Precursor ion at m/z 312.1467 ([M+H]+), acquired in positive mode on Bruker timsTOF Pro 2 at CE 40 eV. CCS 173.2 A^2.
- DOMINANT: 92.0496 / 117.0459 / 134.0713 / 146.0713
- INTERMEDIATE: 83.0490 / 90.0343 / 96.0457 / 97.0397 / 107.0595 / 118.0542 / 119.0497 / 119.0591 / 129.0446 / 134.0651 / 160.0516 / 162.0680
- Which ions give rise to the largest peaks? 160.0516 C8H6N3O+, 146.0713 C8H8N3+, 134.0713 C7H8N3+, 117.0459 C7H5N2+, 92.0496 C6H6N+
- Which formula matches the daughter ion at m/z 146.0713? C8H8N3+
- What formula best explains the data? C16H17N5O2
- how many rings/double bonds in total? 11
- Can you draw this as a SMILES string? Cc1ncccc1-c1noc(C2OCCC2Cn2ccnc2)n1
